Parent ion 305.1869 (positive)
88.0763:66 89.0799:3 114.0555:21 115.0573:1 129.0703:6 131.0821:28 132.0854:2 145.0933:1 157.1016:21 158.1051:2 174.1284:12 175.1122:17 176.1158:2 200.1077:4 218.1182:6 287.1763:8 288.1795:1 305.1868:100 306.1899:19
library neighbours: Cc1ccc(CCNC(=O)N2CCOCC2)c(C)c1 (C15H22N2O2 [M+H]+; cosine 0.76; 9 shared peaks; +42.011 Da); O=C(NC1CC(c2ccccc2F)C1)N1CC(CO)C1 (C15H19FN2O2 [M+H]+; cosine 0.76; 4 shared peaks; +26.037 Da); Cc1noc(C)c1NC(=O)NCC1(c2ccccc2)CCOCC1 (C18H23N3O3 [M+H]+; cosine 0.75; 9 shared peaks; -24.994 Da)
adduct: [M+H]+
neutral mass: 304.1787
formula: C17H24N2O3
fragments: 287.1763 C17H23N2O2+, 218.1182 C13H16NO2+, 175.1122 C12H15O+, 174.1284 C12H16N+, 157.1016 C12H13+, 131.0821 C5H11N2O2+, 114.0555 C5H8NO2+, 88.0763 C4H10NO+
neutral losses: H2O (water) to 287.1763; C4H9NO (morpholine) to 218.1182
groups: urea, benzene ring, morpholine
smiles: CCC1(CNC(=O)N2CCOCC2)OCCc2ccccc21
name: N-[(1-ethyl-3,4-dihydro-1H-2-benzopyran-1-yl)methyl]morpholine-4-carboxamide
instrument: Bruker timsTOF Pro 2
collision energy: 20 eV
ccs: 169.9
